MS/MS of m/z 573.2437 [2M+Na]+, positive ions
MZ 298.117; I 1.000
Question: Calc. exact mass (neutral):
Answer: 275.1270
Question: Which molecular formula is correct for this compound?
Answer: C14H17N3O3
Question: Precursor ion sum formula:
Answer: C28H34N6NaO6+
Question: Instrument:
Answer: Bruker timsTOF Pro 2
Question: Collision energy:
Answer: 40 eV
Question: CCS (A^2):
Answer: 229.4
